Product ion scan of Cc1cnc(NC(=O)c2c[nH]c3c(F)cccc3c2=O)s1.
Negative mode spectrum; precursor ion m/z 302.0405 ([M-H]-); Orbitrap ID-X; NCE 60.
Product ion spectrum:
# Ion m/z	Rel. Int. %
41.0139	100
57.9749	13
79.0293	4
86.0060	6
97.9934	8
113.0168	79
162.0346	90
187.0295	6
